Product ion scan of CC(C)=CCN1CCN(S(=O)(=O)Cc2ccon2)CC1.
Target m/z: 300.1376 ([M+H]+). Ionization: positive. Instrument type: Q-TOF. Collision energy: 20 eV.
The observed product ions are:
{"ions": [[69.0702,9,"C5H9+"],[87.0920,23,"C4H11N2+"],[232.0754,100,"C8H14N3O3S+"],[234.0726,6],[300.1380,17,"C13H22N3O3S+"]]}
CCS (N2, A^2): 164.1
